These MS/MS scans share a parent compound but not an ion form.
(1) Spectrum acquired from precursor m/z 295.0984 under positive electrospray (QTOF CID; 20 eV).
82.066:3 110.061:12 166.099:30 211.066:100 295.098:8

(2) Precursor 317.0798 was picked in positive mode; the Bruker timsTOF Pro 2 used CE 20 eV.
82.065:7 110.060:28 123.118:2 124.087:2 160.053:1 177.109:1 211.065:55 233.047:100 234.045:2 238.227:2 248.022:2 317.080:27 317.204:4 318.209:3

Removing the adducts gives 294.0911 from 295.0984 as [M+H]+; 294.0906 from 317.0798 as [M+Na]+.
Question: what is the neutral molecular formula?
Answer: C11H14N6O2S
Question: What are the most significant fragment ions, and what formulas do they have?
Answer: from the [M+H]+ precursor, 211.066 C8H11N4OS+; 166.099 C8H12N3O+; 110.061 C6H8NO+; 82.066 C5H8N+
Question: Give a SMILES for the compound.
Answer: Cc1nc(C2CCCN2CC(=O)Nc2nncs2)no1
